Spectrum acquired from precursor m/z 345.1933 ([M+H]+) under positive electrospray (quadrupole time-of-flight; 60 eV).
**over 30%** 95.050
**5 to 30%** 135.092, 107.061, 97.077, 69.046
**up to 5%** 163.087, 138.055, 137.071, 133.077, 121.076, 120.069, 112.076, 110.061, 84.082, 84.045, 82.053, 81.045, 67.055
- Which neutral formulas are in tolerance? C18H24N4O3 (+3.4 ppm), C18H32O2S2 (+4.8 ppm), C15H25F5N2O (-7.8 ppm); 42 CHNOPSFCl formulas within 10 ppm
- From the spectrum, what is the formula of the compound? C18H24N4O3
- Fragment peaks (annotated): 135.092 C8H11N2+, 97.077 C5H9N2+, 95.050 C6H7O+
- Can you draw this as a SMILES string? CCN1C(=O)CC(C(=O)NCc2ccc(C)o2)C1c1nccn1CC
